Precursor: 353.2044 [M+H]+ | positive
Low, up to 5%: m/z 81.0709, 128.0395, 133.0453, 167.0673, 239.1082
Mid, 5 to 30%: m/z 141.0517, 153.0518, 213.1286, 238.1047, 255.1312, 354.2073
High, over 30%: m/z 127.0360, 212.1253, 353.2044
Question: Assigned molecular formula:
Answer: C19H26F2N2O2
Question: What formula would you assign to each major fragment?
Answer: 255.1312 C13H17F2N2O+; 238.1047 C13H14F2NO+; 212.1253 C12H16F2N+; 153.0518 C9H7F2+; 141.0517 C8H7F2+; 127.0360 C7H5F2+; 81.0709 C6H9+
Question: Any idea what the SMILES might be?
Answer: O=C(NC1CCC(O)CC1)N1CCC(Cc2c(F)cccc2F)CC1
Question: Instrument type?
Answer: Bruker timsTOF Pro 2
Question: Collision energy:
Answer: 20/40/60 eV combined
Question: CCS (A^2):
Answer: 190.4
